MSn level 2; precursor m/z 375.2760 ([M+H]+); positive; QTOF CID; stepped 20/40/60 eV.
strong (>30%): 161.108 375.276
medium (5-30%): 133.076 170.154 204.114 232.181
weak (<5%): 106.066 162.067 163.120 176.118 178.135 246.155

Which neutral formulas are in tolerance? C21H34N4O2 (+1.5 ppm), C16H35ClN8 (+3.7 ppm), C16H34F4N4O (+4.9 ppm), C19H33F3N4 (+8.0 ppm), C16H32F2N8 (-8.2 ppm); 18 CHNOPSFCl formulas within 10 ppm. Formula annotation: C21H34N4O2. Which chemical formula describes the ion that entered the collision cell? C21H35N4O2+. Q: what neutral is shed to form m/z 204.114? C10H21NO. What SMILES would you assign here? C(C)(C)C(C(=O)NCc1ccc(N2CCCC2)nc1)N1CC(C)OC(C)C1.
